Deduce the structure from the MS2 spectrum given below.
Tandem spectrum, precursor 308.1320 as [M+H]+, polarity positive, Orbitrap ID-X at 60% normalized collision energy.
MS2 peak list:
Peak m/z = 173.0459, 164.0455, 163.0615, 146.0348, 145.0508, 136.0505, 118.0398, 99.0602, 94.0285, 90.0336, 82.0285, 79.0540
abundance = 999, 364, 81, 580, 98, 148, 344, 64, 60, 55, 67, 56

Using [M+H]+, the arithmetic 308.1320 - 1.0073 gives 307.1247 Da for M.
The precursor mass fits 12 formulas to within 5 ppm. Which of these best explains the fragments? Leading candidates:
C6H17ClF3N9 -0.1 ppm, 37%
C14H15F2N5O +0.8 ppm, 88%
C14H23F2NS2 +2.4 ppm, 41%
Annotation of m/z 145.0508 as C7H5N4+ requires C14H15F2N5O; C14H23F2NS2 cannot supply it.
C14H15F2N5O (+0.8 ppm, RDBE 9) gives the best fit to the product ions.
Fragment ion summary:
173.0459 C8H5N4O+, loss of C6H11F2N
145.0508 C7H5N4+, loss of C7H11F2NO
99.0602 C6H8F+, loss of C8H8FN5O
90.0336 C6H4N+, loss of C8H12F2N4O
82.0285 C4H4NO+, loss of C10H12F2N4
79.0540 C6H7+, loss of C8H9F2N5O
Interpreted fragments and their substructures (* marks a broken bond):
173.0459 *C(=O)c1cccnc1-n1cncn1
145.0508 *c1cccnc1-n1cncn1
Identified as n1cnn(-c2ncccc2C(=O)NC2CCC(F)(F)CC2)c1 (molecular formula C14H15F2N5O).
Positional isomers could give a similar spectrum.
